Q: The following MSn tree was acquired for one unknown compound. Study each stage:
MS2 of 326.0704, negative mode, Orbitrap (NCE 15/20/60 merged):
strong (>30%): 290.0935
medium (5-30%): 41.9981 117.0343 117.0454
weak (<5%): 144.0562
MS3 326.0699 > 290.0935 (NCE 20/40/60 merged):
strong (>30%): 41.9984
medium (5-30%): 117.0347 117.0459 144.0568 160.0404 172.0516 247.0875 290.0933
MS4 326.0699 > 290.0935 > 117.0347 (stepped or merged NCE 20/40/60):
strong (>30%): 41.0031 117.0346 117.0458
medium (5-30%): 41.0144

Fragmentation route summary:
C17H13ClN3O2- -(ClH)-> C17H12N3O2- -(C9H7N3O)-> C8H5O-
Q: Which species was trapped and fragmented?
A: [M+Cl]-
Q: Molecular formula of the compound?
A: C17H13N3O2
Q: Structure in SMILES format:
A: O=C(NCc1nc2ccccc2[nH]1)c1coc2ccccc12
